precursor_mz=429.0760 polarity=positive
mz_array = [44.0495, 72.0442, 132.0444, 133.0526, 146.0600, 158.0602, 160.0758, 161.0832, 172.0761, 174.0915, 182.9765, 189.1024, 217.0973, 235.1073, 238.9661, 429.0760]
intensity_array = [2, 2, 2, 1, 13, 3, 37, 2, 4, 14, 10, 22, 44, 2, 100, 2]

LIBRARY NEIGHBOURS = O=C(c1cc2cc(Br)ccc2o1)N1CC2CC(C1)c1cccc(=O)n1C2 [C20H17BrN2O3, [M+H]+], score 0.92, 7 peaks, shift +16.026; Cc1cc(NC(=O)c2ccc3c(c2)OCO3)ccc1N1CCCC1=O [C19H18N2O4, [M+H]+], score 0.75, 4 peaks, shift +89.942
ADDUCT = [M+H]+
FORMULA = C22H18Cl2N2O3
PRECURSOR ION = C22H19Cl2N2O3+
FRAGMENTS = 238.9661 C11H5Cl2O2+; 217.0973 C12H13N2O2+; 189.1024 C11H13N2O+; 182.9765 C9H5Cl2+; 174.0915 C11H12NO+; 172.0761 C11H10NO+; 160.0758 C10H10NO+; 146.0600 C9H8NO+
RDBE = 14
CLASS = Alkaloids and derivatives > Lupin alkaloids > Cytisine and derivatives
SMILES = c1ccc(=O)n2c1C1CC(CN(C(=O)c3ccc(-c4c(Cl)cccc4Cl)o3)C1)C2
INSTRUMENT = Orbitrap ID-X
COLLISION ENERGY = 45% (normalized)
